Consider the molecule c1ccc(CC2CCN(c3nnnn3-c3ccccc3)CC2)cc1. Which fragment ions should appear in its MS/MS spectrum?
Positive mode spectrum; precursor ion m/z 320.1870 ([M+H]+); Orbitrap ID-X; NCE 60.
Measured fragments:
data = [(91.0541, 100, "C7H7+"), (117.0698, 34, "C9H9+"), (118.0524, 9), (119.0602, 36), (131.0603, 39), (131.0854, 12, "C10H11+"), (132.0681, 30), (133.0634, 10), (134.0712, 10), (145.0759, 47), (146.0711, 83), (146.0837, 14), (147.0790, 24), (172.0869, 24), (186.1025, 14), (200.1183, 8)]
